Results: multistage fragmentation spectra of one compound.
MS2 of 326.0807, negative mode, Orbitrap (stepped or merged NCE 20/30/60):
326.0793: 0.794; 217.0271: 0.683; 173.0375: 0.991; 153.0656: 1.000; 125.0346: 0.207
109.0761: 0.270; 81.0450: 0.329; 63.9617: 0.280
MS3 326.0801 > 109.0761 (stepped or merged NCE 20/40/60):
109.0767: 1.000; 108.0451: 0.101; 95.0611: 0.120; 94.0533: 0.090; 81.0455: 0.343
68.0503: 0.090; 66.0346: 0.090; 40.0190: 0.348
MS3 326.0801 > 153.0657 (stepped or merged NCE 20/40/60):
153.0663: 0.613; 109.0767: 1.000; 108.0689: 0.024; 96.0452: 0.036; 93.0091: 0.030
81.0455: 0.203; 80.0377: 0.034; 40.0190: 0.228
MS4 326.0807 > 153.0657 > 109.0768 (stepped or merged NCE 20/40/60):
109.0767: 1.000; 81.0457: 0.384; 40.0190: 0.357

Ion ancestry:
C13H16N3O5S- -(C7H7NO5S)-> C6H9N2-
adduct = [M-H]-
formula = C13H17N3O5S
smiles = Cc1noc(C)c1COC(=O)C1=CN(CC)S(=O)(=O)N=C1C
name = (3,5-DIMETHYL-4-ISOXAZOLYL)METHYL 2-ETHYL-5-METHYL-2H-1,2,6-THIADIAZINE-4-CARBOXYLATE 1,1-DIOXIDE
